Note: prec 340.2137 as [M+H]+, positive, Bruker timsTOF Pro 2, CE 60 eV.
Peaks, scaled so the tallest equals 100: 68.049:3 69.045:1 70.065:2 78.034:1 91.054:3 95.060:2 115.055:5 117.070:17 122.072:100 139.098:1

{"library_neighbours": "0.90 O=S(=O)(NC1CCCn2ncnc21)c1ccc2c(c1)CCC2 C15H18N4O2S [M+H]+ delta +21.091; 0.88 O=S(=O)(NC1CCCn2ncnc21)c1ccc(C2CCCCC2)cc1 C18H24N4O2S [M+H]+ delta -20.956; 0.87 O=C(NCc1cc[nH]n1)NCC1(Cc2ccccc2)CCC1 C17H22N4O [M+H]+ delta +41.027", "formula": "C19H25N5O", "precursor_ion": "C19H26N5O+", "fragments": "122.072 C6H8N3+, 117.070 C9H9+, 115.055 C9H7+, 91.054 C7H7+, 68.049 C4H6N+", "diagnostic_ions": "91.054 = benzyl/tropylium", "smiles": "CC1(CNC(=O)NC2CCCn3ncnc32)CCCc2ccccc21", "name": "1-[(1-methyl-1,2,3,4-tetrahydronaphthalen-1-yl)methyl]-3-{5H,6H,7H,8H-[1,2,4]triazolo[1,5-a]pyridin-8-yl}urea"}
